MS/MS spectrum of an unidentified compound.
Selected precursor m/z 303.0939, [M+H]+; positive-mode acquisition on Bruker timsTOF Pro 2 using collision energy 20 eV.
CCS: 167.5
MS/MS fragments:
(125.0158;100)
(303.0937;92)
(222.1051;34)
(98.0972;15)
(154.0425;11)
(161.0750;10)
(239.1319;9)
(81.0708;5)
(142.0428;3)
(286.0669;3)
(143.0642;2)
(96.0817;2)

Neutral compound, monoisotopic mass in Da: 302.0856
Formula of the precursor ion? C13H20ClN2O2S+
Fragment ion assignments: 161.0750 C6H13N2OS+; 125.0158 C7H6Cl+; 98.0972 C6H12N+
What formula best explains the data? C13H19ClN2O2S
Rings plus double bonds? 5
Proposed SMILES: NCC1CCCC1NS(=O)(=O)Cc1ccccc1Cl
